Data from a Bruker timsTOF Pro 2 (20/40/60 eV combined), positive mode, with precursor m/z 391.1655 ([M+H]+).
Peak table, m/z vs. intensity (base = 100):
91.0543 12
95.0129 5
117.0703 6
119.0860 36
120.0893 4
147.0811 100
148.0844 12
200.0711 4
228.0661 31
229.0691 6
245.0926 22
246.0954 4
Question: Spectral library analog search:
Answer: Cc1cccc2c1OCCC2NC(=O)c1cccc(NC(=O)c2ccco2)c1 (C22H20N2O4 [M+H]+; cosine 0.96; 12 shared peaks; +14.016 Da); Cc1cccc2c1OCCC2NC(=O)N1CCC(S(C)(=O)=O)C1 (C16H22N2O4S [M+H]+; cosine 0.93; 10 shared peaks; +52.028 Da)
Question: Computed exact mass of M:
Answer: 390.1580
Question: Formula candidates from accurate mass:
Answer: C23H22N2O4 (+0.7 ppm), C21H27O5P (-3.6 ppm), C13H24Cl2N10 (+5.1 ppm), C16H33ClFO3PS (+5.5 ppm), C19H24FN4O2P (-9.9 ppm); 122 CHNOPSFCl formulas within 10 ppm
Question: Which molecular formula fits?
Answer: C23H22N2O4
Question: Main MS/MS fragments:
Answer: 228.0661 C13H10NO3+; 147.0811 C10H11O+; 119.0860 C9H11+
Question: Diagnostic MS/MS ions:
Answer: 91.0543 = benzyl/tropylium
Question: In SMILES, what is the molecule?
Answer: Cc1ccc(C(=O)NC2CCOc3c(C)cccc32)cc1NC(=O)c1ccco1
Question: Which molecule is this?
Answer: N-(2-methyl-5-{[(4S)-8-methyl-3,4-dihydro-2H-1-benzopyran-4-yl]carbamoyl}phenyl)furan-2-carboxamide
